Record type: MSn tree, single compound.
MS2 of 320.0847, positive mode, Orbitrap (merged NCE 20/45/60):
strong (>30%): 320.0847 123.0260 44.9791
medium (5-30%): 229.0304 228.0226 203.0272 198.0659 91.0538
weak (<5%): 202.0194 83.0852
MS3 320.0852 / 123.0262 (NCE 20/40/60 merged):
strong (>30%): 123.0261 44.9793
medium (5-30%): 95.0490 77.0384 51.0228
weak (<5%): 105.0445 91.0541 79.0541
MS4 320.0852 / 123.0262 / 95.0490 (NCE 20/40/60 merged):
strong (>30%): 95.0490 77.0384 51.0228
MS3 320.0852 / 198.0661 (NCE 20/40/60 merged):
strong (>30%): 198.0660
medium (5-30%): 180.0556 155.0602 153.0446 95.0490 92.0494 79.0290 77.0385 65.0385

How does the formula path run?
C18H14N3OS+, minus C11H7N3O gives C7H7S+
C18H14N3OS+, minus C7H6S gives C11H8N3O+
adduct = [M+H]+
formula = C18H13N3OS
smiles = O=c1c2ccccc2nc2ccc(SCc3ccccc3)nn12
